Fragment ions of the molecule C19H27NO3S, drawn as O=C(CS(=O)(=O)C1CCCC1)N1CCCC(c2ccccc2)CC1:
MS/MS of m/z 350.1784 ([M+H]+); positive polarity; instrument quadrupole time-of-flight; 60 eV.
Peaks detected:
strong (>30%): 91.055 129.070 117.071 160.113 105.070
medium (5-30%): 131.086 115.055 146.098 84.082 132.084 143.086 128.062
Collision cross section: 180.1
